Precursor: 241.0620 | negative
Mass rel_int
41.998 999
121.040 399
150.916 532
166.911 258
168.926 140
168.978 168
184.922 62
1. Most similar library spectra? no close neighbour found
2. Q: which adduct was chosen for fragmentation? [M-H]-
3. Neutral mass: 242.0691
4. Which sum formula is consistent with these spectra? C13H10N2O3
5. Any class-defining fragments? 41.998 = cyanate
6. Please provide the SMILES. OC(=O)c1cccc(NC(=O)c2cccnc2)c1
7. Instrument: Orbitrap ID-X
8. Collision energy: NCE 60
